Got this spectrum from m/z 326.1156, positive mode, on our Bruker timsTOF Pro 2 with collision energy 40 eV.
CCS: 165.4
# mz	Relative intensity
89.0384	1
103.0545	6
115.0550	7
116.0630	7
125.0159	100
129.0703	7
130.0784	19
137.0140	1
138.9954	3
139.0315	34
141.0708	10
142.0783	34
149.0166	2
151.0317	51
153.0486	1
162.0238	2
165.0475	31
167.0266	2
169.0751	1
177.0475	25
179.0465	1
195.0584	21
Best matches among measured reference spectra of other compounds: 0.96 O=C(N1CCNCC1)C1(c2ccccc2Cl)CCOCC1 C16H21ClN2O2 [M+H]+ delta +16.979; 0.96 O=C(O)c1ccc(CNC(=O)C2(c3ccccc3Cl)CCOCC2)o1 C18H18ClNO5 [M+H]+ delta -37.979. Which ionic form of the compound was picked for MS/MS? [M+H]+. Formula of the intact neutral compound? C16H20ClNO4. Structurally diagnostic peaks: 125.0159 = chlorobenzyl. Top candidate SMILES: CC(CNC(=O)C1(c2ccccc2Cl)CCOCC1)C(=O)O. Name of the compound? 3-{[4-(2-chlorophenyl)oxan-4-yl]formamido}-2-methylpropanoic acid.
